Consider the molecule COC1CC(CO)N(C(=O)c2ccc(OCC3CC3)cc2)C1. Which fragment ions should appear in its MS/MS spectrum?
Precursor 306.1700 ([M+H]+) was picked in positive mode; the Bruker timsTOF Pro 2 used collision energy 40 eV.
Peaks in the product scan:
DOMINANT (above 30% of base peak)	121.0290 [C7H5O2+]
INTERMEDIATE (5-30%)	93.0340 [C6H5O+] / 175.0764 [C11H11O2+]
MINOR (below 5%)	114.0920 [C6H12NO+]
